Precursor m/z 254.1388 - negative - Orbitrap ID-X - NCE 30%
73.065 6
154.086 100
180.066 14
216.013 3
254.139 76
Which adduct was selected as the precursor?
[M-H]-
What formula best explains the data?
C13H21NO4
For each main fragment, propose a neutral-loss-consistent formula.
180.066 C9H10NO3-; 154.086 C8H12NO2-; 73.065 C4H9O-
Translate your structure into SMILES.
CC(C)(C)OC(=O)N1CCC2(CC1)CC2C(=O)O
